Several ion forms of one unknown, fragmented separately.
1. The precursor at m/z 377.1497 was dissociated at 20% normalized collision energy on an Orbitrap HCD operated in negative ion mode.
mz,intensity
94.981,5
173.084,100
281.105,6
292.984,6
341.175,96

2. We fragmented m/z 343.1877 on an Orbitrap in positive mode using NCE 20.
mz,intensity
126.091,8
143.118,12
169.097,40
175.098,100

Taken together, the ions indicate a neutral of 342.1803 from 377.1497 as [M+Cl]-, 342.1804 from 343.1877 as [M+H]+.
Formula	C17H22N6O2
Fragments	from the [M+H]+ precursor, 175.098 C9H11N4+; 169.097 C8H13N2O2+; 143.118 C7H15N2O+; 126.091 C7H12NO+
Smiles	Cc1nc(-c2cccc(NC(=O)NC(C)CN3CCCC3=O)c2)n[nH]1
